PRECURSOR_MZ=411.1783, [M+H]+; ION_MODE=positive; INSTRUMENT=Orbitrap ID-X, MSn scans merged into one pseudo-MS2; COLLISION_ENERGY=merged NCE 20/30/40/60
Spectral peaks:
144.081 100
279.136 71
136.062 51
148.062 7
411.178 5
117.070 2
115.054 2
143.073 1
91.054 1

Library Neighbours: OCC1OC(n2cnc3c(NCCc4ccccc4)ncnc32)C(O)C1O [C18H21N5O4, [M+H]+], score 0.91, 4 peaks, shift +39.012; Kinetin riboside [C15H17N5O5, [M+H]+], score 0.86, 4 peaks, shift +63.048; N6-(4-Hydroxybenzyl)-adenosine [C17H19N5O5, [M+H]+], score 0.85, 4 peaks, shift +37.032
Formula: C20H22N6O4
Fragments: 279.136 C15H15N6+; 144.081 C10H10N+; 136.062 C5H6N5+
Diagnostic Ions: 136.062 = protonated adenine
Name: A2AR-agonist-1
Smiles: OCC1OC(n2cnc3c(NCCc4c[nH]c5ccccc45)ncnc32)C(O)C1O
